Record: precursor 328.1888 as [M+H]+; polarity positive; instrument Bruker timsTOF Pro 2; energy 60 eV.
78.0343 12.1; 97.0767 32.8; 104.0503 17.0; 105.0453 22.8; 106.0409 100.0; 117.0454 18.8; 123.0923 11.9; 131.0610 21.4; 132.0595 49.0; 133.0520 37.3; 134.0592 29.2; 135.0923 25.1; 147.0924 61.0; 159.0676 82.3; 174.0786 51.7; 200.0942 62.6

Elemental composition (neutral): C16H21N7O. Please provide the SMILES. COC1CC(c2nc(C)c(C)[nH]2)N(c2cc3nncn3c(C)n2)C1.
